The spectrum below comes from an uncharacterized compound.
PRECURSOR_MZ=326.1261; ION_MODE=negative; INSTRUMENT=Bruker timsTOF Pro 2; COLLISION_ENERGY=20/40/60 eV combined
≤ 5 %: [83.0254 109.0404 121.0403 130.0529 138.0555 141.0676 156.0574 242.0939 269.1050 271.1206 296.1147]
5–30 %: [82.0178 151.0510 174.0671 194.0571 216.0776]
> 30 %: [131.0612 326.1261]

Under [M-H]-, neutral M equals 326.1261 + 1.0073 = 327.1334 Da.
There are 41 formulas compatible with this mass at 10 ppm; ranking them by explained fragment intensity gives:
C16H17N5O3 +0.7 ppm, 100%
C11H18ClN9O +3.3 ppm, 100%
C10H18N9O2P +3.9 ppm, 100%
C14H16F3N5O +8.2 ppm, 99%
C13H18FN5O4 -2.8 ppm, 98%
Fragment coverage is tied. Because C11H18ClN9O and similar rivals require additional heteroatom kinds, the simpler C16H17N5O3 is chosen (+0.7 ppm; RDBE 11).
Fragment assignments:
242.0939 C13H12N3O2-, loss of C3H4N2O
216.0776 C11H10N3O2-, loss of C5H6N2O
194.0571 C8H8N3O3-, loss of C8H8N2
174.0671 C9H8N3O-, loss of C7H8N2O2
151.0510 C7H7N2O2-, loss of C9H9N3O
131.0612 C8H7N2-, loss of C8H9N3O3
121.0403 C6H5N2O-, loss of C10H11N3O2
Substructures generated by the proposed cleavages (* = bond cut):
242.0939 *C1COCC1NC(=O)c1cnn2ccc(C)cc12
216.0776 *OCC(*)NC(=O)c1cnn2ccc(C)cc12
194.0571 *C(=O)NC1COCC1Oc1cn[nH]c1
174.0671 *NC(=O)c1cnn2ccc(C)cc12
What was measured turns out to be Cc1ccn2ncc(C(=O)NC3COCC3Oc3cn[nH]c3)c2c1, i.e. C16H17N5O3.
